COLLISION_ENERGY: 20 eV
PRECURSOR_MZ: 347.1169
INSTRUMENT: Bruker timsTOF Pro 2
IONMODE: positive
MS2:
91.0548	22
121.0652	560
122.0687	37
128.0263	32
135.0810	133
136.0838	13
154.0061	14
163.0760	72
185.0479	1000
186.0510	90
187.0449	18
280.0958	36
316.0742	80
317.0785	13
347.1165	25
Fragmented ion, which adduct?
[M+H]+
Formula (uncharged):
C18H19ClN2O3
Top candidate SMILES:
c1ccc(CCC(=O)Nc2cc(C(=O)NC)ccc2Cl)c(OC)c1
